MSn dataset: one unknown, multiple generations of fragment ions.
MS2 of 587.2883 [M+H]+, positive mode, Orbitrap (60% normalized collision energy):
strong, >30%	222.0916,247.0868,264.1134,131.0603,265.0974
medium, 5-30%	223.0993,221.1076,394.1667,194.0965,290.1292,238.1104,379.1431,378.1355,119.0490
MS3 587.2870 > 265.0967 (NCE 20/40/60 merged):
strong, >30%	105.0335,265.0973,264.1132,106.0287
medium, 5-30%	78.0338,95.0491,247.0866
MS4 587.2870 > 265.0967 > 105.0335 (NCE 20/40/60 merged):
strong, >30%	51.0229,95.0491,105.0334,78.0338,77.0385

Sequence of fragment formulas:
C34H35N8O2+ -(C18H22N6)-> C16H13N2O2+ -(C9H8N2O)-> C7H5O+
What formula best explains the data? C34H34N8O2
What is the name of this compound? PDGFRalpha kinase inhibitor 1
Structure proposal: Cc1ccc(NC(=O)c2ccc(CN(CCN(C)C)C(=O)c3cccnc3)cc2)cc1Nc1nccc(-c2cccnc2)n1
